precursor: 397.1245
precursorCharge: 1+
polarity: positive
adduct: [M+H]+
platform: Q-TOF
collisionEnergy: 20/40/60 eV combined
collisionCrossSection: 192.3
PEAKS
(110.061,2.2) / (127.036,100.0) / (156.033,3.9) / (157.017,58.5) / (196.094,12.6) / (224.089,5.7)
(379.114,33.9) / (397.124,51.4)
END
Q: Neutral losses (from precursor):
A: H2O (water) to 379.114
Q: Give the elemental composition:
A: C18H19ClF2N4O2
Q: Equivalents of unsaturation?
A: 10
Q: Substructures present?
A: amide; lactam; benzene ring; pyrazole; aryl fluoride; aryl chloride
Q: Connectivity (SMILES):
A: Cc1c(Cl)c(C(=O)NC2CCCN(Cc3ccc(F)cc3F)C2=O)nn1C
